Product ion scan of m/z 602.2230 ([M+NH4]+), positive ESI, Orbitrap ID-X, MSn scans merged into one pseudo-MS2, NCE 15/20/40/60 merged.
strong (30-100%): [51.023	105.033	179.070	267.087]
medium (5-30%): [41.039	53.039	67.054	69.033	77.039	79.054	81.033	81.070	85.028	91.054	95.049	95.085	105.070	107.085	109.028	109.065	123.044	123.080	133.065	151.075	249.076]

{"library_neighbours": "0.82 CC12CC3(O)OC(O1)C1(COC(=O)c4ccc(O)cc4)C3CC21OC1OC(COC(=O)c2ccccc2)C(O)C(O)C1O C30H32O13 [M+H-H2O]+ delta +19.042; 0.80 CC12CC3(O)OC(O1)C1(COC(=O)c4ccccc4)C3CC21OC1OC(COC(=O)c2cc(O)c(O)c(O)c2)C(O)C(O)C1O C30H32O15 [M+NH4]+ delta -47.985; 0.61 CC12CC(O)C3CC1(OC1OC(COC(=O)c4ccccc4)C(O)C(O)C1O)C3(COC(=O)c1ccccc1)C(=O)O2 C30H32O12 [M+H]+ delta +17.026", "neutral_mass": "584.1894", "formula": "C30H32O12", "class": "Prenol lipids / Terpene glycosides", "np_class": "Terpenoids; Monoterpenoids; Pinane monoterpenoids", "groups": "ester, alcohol, glycoside, benzene ring", "smiles": "CC12CC3(O)OC(O1)C1(COC(=O)c4ccccc4)C3CC21OC1OC(COC(=O)c2ccccc2)C(O)C(O)C1O", "name": "Benzoylpaeoniflorin", "reported_from": "Paeonia lactiflora, Paeonia emodi, Paeonia rockii and others"}
